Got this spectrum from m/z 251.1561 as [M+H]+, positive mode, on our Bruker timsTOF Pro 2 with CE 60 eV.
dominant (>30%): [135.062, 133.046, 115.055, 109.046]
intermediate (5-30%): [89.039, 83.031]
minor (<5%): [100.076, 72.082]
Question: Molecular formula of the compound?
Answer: C14H19FN2O
Question: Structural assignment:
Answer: CC(C)(CNC1CCc2ccc(F)cc21)C(N)=O
